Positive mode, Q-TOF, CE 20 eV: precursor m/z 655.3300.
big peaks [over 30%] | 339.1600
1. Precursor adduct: [2M+Na]+
2. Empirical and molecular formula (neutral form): C17H21FN4O
